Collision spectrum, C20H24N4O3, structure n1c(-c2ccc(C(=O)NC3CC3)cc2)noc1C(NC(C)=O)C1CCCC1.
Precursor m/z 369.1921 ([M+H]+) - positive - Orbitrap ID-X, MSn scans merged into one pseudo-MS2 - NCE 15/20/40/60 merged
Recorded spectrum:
strong (>30%): 98.096 [C6H12N+] 130.029 [C8H4NO+] 140.107 [C8H14NO+] 312.134 [C17H18N3O3+]
medium (5-30%): 75.023 [C6H3+] 81.070 [C6H9+] 90.034 [C6H4N+] 96.081 [C6H10N+] 120.044 [C7H6NO+] 130.040 145.040 [C8H5N2O+] 369.192 [C20H25N4O3+]
